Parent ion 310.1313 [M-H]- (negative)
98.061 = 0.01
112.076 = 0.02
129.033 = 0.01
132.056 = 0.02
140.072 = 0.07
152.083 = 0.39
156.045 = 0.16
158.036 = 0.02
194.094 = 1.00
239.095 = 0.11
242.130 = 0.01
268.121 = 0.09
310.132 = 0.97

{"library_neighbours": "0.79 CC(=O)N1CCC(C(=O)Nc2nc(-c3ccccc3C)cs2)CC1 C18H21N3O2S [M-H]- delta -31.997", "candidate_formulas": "C16H17N5O2 (+1.1 ppm), C12H22FNO7 (+1.8 ppm), C10H23Cl2N7 (-2.0 ppm), C16H22FNO2S (+9.8 ppm); 27 CHNOPSFCl formulas within 10 ppm", "formula": "C16H17N5O2", "fragments": "239.095 C13H11N4O-, 194.094 C9H12N3O2-, 152.083 C7H10N3O-", "smiles": "CC(=O)N1CCC(C)(c2nc(-c3nccc4[nH]ccc34)no2)C1", "name": "1-[3-methyl-3-(3-{1H-pyrrolo[3,2-c]pyridin-4-yl}-1,2,4-oxadiazol-5-yl)pyrrolidin-1-yl]ethan-1-one", "instrument": "Bruker timsTOF Pro 2", "collision_energy": "stepped 20/40/60 eV", "ccs": "182.1"}
